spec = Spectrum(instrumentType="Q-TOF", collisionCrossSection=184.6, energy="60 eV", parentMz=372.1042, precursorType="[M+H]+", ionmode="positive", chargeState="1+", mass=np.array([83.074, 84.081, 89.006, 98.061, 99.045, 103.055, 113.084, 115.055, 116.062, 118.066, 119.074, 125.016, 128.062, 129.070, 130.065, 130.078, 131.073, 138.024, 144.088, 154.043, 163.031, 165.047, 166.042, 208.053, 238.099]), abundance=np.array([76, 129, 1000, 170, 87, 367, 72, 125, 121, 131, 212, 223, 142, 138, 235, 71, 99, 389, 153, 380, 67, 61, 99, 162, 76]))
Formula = C17H22ClNO4S
Smiles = CC(C)(C(=O)N1CCOC(c2cccc(Cl)c2)C1)S(=O)(=O)C1CC1
